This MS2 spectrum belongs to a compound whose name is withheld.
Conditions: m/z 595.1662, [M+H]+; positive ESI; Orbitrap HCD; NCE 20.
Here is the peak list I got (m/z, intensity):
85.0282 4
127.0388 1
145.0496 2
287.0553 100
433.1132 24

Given [M+H]+, one obtains M = 595.1662 - 1.0073 = 594.1589 Da.
Entry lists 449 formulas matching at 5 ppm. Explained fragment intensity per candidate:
C29H24F6N2O5 0.0 ppm, 100%
C23H27ClN8O9 0.0 ppm, 100%
C22H27N8O10P +0.2 ppm, 100%
C27H30O15 +0.8 ppm, 100%
Coverage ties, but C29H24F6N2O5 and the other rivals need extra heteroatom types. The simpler C27H30O15 is right (+0.8 ppm; RDBE 13).
Main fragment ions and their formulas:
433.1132 C21H21O10+, loss of an anhydrohexose (C6H10O5)
287.0553 C15H11O6+, loss of C12H20O9
85.0282 C4H5O2+, loss of C23H26O13
Q: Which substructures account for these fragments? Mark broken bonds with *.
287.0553 *Oc1cc(O)c2c(=O)c(O*)c(-c3ccc(O)cc3)oc2c1
85.0282 *C(C)C(O)C(*)O
Conclusion: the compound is c1(=O)c(OC2OC(CO)C(O)C(O)C2O)c(-c2ccc(O)cc2)oc2cc(OC3OC(C)C(O)C(O)C3O)cc(O)c12, formula C27H30O15.
Stereochemistry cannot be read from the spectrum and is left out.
